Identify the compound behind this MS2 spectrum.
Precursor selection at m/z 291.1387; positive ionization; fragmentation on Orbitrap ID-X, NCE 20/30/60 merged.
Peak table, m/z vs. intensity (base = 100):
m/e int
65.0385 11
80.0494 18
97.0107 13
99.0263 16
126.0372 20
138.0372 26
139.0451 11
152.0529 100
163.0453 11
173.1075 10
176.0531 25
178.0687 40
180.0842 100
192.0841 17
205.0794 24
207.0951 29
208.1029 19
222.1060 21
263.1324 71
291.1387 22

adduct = [M+H]+
neutral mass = 290.1314
precursor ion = C13H19N6S+
fragments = 207.0951 C11H15N2S+, 205.0794 C11H13N2S+, 180.0842 C10H14NS+, 178.0687 C10H12NS+, 176.0531 C10H10NS+, 152.0529 C8H10NS+, 138.0372 C7H8NS+, 126.0372 C6H8NS+
formula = C13H18N6S
rdbe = 8
groups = aniline nitrogen; piperidine; thiazole
smiles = Cn1nnnc1N1CCCC(c2nc3c(s2)CCC3)C1
